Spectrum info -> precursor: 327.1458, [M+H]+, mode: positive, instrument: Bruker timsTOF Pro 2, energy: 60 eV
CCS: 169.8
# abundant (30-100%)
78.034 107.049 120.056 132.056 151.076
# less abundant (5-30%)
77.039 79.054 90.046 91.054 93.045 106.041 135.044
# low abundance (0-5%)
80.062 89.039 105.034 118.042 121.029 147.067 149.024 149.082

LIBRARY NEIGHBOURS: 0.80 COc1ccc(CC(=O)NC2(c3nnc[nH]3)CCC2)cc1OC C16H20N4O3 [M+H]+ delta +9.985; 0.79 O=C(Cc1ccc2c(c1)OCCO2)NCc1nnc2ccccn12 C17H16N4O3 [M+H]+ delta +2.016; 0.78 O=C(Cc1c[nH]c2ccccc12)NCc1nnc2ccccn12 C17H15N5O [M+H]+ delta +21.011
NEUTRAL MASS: 326.1379
FORMULA: C17H18N4O3
FRAGMENTS: 151.076 C9H11O2+; 135.044 C8H7O2+; 132.056 C7H6N3+; 120.056 C6H6N3+; 107.049 C7H7O+; 91.054 C7H7+; 90.046 C7H6+; 77.039 C6H5+
SMILES: COc1ccc(CC(=O)NCc2nnc3ccccn23)cc1OC
